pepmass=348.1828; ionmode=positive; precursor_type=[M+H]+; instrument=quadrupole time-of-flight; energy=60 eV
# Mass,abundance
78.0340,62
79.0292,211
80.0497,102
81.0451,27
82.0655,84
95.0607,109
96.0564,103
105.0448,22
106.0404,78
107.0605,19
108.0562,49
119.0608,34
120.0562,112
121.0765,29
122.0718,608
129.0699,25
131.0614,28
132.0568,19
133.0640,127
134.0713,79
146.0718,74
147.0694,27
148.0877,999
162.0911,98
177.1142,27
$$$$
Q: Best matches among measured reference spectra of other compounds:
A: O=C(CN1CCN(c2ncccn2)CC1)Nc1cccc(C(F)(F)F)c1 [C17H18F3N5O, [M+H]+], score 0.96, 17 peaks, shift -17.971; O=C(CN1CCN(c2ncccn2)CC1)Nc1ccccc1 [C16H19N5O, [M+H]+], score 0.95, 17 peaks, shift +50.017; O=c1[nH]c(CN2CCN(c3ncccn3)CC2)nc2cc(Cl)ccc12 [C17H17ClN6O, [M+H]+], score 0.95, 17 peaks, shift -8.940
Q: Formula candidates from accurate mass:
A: C12H23ClFN9 (+1.8 ppm), C20H21N5O (+2.6 ppm), C12H25F4N5S (-3.3 ppm), C11H27ClFN5O4 (+5.7 ppm), C13H26N5O4P (+9.5 ppm); 38 CHNOPSFCl formulas within 10 ppm
Q: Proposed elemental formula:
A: C20H21N5O
Q: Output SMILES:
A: N1(c2ncccn2)CCN(CC(=O)Nc2cccc3ccccc23)CC1
